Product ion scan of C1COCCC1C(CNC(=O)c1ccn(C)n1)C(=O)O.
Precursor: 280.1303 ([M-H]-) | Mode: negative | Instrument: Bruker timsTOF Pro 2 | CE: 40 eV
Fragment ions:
>30%: 124.0511 [C5H6N3O-]
5-30%: 81.0459 [C4H5N2-] 143.0706 [C7H11O3-]
CCS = 173.2
